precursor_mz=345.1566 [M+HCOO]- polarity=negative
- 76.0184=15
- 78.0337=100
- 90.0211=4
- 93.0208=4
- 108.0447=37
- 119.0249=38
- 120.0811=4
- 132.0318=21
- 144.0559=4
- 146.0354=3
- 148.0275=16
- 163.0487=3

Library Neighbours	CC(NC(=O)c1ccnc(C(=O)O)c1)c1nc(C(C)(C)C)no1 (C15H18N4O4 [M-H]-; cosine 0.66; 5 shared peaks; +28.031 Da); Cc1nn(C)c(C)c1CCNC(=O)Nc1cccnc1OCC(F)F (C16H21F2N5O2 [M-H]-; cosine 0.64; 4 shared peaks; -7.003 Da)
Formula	C16H20N4O2
Smiles	CCC(NC(=O)NCc1ccc(OC)nc1)c1ccncc1
Instrument	Bruker timsTOF Pro 2
Collision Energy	60 eV
Ccs	187.2
